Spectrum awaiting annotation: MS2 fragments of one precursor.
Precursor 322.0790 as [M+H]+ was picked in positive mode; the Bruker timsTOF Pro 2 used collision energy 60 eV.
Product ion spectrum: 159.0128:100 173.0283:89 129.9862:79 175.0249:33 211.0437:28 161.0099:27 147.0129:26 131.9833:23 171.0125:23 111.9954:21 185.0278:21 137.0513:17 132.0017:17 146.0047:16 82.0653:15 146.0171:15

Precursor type [M+H]+; M(neutral) = 322.0790 - 1.0073 = 321.0717 Da.
Taking C12H17ClFN3O2S from the 73 candidates at 10 ppm (+1.0 ppm error, RDBE 5).
Can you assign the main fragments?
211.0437 C10H9ClFN2+, loss of C2H9NO2S
173.0283 C7H7ClFN2+, loss of C5H11NO2S
171.0125 C7H5ClFN2+, loss of C5H13NO2S
159.0128 C6H5ClFN2+, loss of C6H13NO2S
147.0129 C5H5ClFN2+, loss of C7H13NO2S
Possible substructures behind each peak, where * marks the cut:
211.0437 *C1CCCN(c2ncc(Cl)cc2F)C1
147.0129 *N(*)c1ncc(Cl)cc1F
Structure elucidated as CS(=O)(=O)NCC1CCCN(c2ncc(Cl)cc2F)C1; its formula is C12H17ClFN3O2S.
